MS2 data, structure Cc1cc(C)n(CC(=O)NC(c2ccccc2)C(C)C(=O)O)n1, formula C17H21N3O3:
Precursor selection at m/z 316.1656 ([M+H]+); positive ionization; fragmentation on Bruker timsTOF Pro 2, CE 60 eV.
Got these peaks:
77.039 / 0.43 (C6H5+)
79.055 / 1.00 (C6H7+)
80.050 / 0.03 (C5H6N+)
82.066 / 0.05
91.055 / 0.61 (C7H7+)
97.077 / 0.05 (C5H9N2+)
107.049 / 0.29
109.076 / 1.00 (C6H9N2+)
115.055 / 0.16 (C9H7+)
117.070 / 0.08 (C9H9+)
118.066 / 0.04 (C8H8N+)
